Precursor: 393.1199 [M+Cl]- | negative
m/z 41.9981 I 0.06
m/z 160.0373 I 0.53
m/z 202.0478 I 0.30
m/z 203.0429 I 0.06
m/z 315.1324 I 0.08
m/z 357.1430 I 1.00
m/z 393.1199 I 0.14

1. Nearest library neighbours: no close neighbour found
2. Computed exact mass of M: 358.1504
3. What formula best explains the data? C17H21F3N2O3
4. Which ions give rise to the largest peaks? 357.1430 C17H20F3N2O3-; 315.1324 C15H18F3N2O2-; 160.0373 C7H5F3N-; 41.9981 CNO-
5. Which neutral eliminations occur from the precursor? ClH (hydrogen chloride) to 357.1430
6. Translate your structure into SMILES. C1CC(NC(=O)c2cc(NC(C)=O)cc(C(F)(F)F)c2)CCC1CO
7. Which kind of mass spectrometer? Orbitrap ID-X
8. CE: NCE 20/30/60 merged
